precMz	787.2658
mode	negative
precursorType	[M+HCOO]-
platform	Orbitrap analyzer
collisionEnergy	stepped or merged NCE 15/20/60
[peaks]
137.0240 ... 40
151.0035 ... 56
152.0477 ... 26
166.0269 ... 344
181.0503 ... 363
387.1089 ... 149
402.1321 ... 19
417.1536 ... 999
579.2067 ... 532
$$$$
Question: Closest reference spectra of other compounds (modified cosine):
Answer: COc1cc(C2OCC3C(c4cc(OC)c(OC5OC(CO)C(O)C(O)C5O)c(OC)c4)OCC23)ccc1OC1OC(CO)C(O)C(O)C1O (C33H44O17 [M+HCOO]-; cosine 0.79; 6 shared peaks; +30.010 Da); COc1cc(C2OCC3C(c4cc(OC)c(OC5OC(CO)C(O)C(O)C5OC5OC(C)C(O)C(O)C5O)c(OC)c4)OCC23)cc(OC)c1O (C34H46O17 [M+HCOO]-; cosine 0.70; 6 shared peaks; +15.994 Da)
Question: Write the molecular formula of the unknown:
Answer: C34H46O18
Question: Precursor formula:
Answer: C35H47O20-
Question: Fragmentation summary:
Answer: 579.2067 C28H35O13-, 417.1536 C22H25O8-, 181.0503 C9H9O4-
Question: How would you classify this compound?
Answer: Lignans, neolignans and related compounds / Lignan glycosides
Question: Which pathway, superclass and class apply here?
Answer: Shikimates and Phenylpropanoids / Lignans / Furofuranoid lignans
Question: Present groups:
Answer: alcohol; methoxy; glycoside; benzene ring
Question: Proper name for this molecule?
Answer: Liriodendrin
Question: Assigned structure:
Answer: COc1cc(C2OCC3C(c4cc(OC)c(OC5OC(CO)C(O)C(O)C5O)c(OC)c4)OCC23)cc(OC)c1OC1OC(CO)C(O)C(O)C1O
